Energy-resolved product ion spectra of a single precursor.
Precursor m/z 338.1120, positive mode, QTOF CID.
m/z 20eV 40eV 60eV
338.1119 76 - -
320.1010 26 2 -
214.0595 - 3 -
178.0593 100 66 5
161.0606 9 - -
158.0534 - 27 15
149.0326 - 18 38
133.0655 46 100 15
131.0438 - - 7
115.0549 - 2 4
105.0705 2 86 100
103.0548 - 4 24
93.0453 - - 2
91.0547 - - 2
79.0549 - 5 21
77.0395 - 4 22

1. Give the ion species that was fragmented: [M+H]+
2. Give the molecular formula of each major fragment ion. 320.1010 C16H13F3N3O+, 178.0593 C6H7F3N3+, 149.0326 C5H4F3N2+
3. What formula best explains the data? C16H14F3N3O2
4. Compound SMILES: O=C(NCc1ncc(C(F)(F)F)cn1)C1COc2ccccc2C1
